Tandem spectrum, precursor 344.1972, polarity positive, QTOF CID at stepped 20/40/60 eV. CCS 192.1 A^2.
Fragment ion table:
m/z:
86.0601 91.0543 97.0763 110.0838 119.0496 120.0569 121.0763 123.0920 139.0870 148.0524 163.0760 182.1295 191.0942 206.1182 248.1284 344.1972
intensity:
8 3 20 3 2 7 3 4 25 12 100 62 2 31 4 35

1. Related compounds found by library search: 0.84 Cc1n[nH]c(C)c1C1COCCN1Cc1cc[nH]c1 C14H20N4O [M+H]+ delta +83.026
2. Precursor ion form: [M+H]+
3. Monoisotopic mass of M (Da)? 343.1896
4. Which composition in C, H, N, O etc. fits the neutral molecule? C19H25N3O3
5. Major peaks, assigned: 206.1182 C12H16NO2+, 182.1295 C9H16N3O+, 163.0760 C10H11O2+, 139.0870 C7H11N2O+, 97.0763 C5H9N2+
6. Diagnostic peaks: 91.0543 = benzyl/tropylium
7. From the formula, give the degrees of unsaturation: 9
8. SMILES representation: Cc1n[nH]c(C)c1C1COCCN1C(=O)c1ccc(C(C)C)cc1O
